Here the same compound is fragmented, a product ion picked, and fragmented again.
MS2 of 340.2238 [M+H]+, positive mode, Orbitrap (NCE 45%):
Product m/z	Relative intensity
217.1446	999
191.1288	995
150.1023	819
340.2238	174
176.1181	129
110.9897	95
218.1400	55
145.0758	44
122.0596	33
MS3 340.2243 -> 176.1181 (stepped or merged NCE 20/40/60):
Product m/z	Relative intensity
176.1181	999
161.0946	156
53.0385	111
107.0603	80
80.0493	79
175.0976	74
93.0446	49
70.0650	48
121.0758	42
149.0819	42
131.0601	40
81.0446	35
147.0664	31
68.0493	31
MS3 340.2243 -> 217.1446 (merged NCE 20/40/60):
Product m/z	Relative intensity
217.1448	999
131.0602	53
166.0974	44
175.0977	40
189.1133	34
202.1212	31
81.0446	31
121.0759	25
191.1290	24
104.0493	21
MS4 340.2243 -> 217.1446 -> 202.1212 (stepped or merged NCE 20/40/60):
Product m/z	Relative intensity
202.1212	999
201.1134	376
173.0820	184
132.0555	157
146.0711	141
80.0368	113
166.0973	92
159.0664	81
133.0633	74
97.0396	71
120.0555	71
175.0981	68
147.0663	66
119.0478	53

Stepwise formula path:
C18H26N7+ -(C8H12N4)-> C10H14N3+
C18H26N7+ -(C6H9N3)-> C12H17N4+ -(CH3)-> C11H14N4+
FORMULA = C18H25N7
SMILES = n1c(N2CCCC2)ccnc1N1CCN(c2cc(CC)ncn2)CC1
